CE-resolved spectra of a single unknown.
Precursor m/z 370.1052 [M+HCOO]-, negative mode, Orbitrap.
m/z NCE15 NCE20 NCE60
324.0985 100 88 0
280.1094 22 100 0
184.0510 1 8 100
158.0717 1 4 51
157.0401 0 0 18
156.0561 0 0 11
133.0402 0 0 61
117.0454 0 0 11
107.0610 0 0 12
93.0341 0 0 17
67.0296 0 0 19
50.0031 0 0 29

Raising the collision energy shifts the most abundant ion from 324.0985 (C17H14N3O4-) to 184.0510 (C10H6N3O-).
FRAGMENTS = 324.0985 C17H14N3O4-; 280.1094 C16H14N3O2-; 184.0510 C10H6N3O-; 158.0717 C9H8N3-; 157.0401 C9H5N2O-; 156.0561 C9H6N3-; 93.0341 C6H5O-; 67.0296 C3H3N2-
FORMULA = C17H15N3O4
SMILES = Cc1ccc(CC(=O)Nc2cccc(-n3ccc(C(=O)O)n3)c2)o1
